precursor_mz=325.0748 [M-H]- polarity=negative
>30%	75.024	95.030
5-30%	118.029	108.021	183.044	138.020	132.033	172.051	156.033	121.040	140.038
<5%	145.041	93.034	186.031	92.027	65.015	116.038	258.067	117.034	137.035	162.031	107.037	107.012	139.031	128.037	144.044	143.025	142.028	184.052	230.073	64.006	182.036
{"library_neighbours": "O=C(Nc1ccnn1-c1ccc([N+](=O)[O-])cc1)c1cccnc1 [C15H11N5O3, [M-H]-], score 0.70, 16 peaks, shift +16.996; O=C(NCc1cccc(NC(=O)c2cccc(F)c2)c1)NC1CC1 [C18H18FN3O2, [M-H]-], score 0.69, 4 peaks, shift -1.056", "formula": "C16H11FN4O3", "rdbe": "13", "smiles": "O=C(Nc1ccnn1-c1ccc([N+](=O)[O-])cc1)c1ccccc1F", "name": "2-fluoro-N-[1-(4-nitrophenyl)-1H-pyrazol-5-yl]benzamide", "instrument": "Bruker timsTOF Pro 2", "collision_energy": "60 eV", "ccs": "170.7"}
